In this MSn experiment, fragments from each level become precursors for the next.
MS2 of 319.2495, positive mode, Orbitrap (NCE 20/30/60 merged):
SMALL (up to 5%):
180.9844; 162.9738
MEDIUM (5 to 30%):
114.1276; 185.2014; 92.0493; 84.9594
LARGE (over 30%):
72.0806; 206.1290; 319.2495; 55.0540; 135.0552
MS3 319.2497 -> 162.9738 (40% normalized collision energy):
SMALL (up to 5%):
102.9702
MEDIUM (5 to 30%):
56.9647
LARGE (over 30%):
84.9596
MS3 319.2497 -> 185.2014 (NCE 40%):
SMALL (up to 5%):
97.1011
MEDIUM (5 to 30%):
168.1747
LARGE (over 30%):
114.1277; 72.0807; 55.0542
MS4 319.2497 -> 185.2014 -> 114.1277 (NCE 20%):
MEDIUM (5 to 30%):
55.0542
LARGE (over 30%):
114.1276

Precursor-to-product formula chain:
C18H31N4O+ -(C7H6N2O)-> C11H25N2+ -(C4H9N)-> C7H16N+
1. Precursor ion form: [M+H]+
2. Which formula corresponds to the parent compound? C18H30N4O
3. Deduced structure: CC1CC(C)CN(C(C)(C)CNC(=O)NCc2cccnc2)C1
